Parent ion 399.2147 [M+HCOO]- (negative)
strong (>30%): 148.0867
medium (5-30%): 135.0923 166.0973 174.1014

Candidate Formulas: C19H26N6O (-0.9 ppm), C11H30N8O3S (+1.0 ppm), C12H31N6O4P (+5.8 ppm), C11H27FN8O4 (+7.2 ppm), C14H32FN4O3P (-8.8 ppm); 34 CHNOPSFCl formulas within 10 ppm
Formula: C19H26N6O
Smiles: Cc1cc(NCC2CCC(=O)N(C)C2c2cnn(C)c2)nc(C2CC2)n1
Instrument: Bruker timsTOF Pro 2
Collision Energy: 60 eV
Ccs: 201.7
